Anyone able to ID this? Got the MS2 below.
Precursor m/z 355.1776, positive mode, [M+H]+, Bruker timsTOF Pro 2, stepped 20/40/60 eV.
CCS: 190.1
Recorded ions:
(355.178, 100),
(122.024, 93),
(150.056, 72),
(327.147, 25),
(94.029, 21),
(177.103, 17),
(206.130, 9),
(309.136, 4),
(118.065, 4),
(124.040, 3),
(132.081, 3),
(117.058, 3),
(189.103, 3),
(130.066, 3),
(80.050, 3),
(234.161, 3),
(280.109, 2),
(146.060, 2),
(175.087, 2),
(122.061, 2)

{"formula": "C19H22N4O3", "smiles": "CCOc1ncccc1C(=O)NCC1CC(=O)N(C)C1c1cccnc1"}
